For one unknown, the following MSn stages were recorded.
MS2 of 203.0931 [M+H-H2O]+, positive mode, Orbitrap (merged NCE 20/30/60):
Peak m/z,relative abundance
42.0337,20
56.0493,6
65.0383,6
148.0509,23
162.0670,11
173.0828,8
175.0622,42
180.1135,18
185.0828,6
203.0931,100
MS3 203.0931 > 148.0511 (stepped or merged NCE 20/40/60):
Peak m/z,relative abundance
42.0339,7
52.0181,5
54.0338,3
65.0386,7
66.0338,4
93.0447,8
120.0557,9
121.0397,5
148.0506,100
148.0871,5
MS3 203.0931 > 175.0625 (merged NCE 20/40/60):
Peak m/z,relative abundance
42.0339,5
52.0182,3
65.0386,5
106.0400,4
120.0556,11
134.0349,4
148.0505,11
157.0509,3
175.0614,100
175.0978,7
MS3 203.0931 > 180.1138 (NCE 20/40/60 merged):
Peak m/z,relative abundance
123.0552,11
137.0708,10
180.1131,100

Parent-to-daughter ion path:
C10H11N4O+ -(C3H5N)-> C7H6N3O+
C10H11N4O+ -(C2H4)-> C8H7N4O+
What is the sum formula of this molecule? C10H12N4O2
State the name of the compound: 3-(1-ethyl-1H-pyrazol-4-yl)-1-methyl-1H-pyrazole-4-carboxylic acid
Which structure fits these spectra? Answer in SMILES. CCn1cc(-c2nn(C)cc2C(=O)O)cn1
